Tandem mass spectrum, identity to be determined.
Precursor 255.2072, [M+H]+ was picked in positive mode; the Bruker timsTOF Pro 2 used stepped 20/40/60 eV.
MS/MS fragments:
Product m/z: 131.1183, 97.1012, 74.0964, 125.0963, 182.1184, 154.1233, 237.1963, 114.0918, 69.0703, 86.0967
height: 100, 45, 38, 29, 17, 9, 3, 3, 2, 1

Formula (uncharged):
C14H26N2O2
Molecular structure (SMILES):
CC(C)CNC(=O)CNC(=O)CC1CCCCC1
